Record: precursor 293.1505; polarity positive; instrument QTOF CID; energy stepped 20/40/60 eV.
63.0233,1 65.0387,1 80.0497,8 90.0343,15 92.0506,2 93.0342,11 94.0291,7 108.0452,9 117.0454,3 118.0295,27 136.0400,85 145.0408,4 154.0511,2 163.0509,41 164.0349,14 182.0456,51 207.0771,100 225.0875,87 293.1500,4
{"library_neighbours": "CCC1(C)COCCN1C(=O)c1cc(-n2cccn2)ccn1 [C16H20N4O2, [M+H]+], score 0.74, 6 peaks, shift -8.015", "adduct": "[M+H]+", "formula": "C15H20N2O4", "precursor_ion": "C15H21N2O4+", "smiles": "Cc1nc(C(=O)NCCOC2CCCC2)ccc1C(=O)O"}
